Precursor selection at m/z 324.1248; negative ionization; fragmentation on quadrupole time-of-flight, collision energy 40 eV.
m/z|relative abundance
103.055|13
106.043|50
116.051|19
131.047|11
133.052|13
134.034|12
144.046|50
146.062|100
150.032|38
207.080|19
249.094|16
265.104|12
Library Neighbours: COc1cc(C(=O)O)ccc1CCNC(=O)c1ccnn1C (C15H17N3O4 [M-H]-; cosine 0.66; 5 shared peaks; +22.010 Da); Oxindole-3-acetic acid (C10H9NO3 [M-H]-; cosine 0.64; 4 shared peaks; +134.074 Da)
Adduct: [M-H]-
Formula: C19H19NO4
Smiles: COc1cc(C(=O)O)ccc1CCNC(=O)C1Cc2ccccc21
Name: 4-[2-({bicyclo[4.2.0]octa-1,3,5-trien-7-yl}formamido)ethyl]-3-methoxybenzoic acid
